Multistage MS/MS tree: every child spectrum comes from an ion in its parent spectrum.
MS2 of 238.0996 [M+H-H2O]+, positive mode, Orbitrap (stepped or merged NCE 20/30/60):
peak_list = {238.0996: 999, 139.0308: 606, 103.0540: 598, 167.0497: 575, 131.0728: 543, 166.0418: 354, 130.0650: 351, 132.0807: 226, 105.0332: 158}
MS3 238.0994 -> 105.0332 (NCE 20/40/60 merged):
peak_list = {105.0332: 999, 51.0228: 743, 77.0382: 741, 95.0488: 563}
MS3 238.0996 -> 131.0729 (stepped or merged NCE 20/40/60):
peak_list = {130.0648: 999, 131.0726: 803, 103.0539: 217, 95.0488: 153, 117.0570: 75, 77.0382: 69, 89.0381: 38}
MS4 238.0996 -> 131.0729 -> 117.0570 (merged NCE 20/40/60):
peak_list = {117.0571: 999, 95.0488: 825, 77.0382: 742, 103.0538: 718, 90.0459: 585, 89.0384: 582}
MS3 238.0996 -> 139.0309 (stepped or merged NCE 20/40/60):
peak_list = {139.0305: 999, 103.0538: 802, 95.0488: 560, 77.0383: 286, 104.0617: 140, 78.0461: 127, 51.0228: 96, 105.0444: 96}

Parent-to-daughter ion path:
C13H17ClNO+ -(C6H12ClN)-> C7H5O+
C13H17ClNO+ -(C4H8ClO)-> C9H9N+ -(CH2)-> C8H7N+
C13H17ClNO+ -(C5H9NO)-> C8H8Cl+
{"formula": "C13H18ClNO2", "smiles": "CC1(C)COC(O)(c2cccc(Cl)c2)C(C)N1", "name": "Radafaxine"}
